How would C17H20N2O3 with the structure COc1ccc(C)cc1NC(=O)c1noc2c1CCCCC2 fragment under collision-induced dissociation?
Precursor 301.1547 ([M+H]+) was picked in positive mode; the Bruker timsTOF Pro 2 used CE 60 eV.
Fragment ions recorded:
peak_mz	Abund [%]
77.0395	93
79.0552	41
91.0552	92
93.0581	80
94.0658	64
121.0532	62
122.0610	100
164.0713	71
